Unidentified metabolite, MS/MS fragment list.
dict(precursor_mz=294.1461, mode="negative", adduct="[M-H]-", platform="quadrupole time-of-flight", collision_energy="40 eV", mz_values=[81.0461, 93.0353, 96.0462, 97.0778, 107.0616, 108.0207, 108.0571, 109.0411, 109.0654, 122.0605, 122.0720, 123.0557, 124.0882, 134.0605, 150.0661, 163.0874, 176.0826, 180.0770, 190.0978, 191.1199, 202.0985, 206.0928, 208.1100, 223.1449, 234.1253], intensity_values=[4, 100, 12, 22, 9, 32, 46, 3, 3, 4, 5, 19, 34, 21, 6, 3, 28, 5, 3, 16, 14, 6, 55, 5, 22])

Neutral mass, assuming [M-H]-: 294.1461 + 1.0073 = 295.1534 Da.
Exam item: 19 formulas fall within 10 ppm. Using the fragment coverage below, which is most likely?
C14H21N3O4 +0.6 ppm, 100%
C8H22N7O3P +4.1 ppm, 93%
C12H18FN7O -7.8 ppm, 100%
C14H21F4NO -8.6 ppm, 79%
C10H17N9O2 +9.7 ppm, 100%
Coverage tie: C14H21N3O4 and C10H17N9O2. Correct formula C14H21N3O4, mass error +0.6 ppm, RDBE 6.
Annotated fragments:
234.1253 C12H16N3O2-, loss of C2H4O2
208.1100 C10H14N3O2-, loss of C4H6O2
176.0826 C9H10N3O-, loss of C5H10O3
124.0882 C6H10N3-, loss of C8H10O4
108.0571 C5H6N3-, loss of C9H14O4
108.0207 C4H2N3O-, loss of C10H18O3
93.0353 C6H5O-, loss of C8H15N3O3
Final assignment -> 2-{4-[2-(1-methoxycyclobutyl)acetamido]-1H-pyrazol-1-yl}-2-methylpropanoic acid, C14H21N3O4, COC1(CC(=O)Nc2cnn(C(C)(C)C(=O)O)c2)CCC1
